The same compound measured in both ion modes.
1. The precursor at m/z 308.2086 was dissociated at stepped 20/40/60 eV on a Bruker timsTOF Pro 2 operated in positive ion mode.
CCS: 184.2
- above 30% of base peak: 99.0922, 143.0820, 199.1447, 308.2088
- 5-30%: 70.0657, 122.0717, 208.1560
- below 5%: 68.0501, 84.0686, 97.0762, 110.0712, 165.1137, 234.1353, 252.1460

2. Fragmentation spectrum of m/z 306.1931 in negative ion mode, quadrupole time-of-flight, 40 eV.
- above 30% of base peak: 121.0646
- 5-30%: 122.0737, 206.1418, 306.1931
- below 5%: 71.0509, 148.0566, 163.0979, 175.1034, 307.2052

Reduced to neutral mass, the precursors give 307.2013 from 308.2086 as [M+H]+, 307.2004 from 306.1931 as [M-H]-.
Formula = C15H25N5O2
Fragments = from the [M+H]+ precursor, 208.1560 C10H18N5+; 199.1447 C10H19N2O2+; 143.0820 C6H11N2O2+; 99.0922 C5H11N2+; 70.0657 C4H8N+
Smiles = CC(C)COC(=O)N1CCN(Cc2nc(C3CC3)n[nH]2)CC1
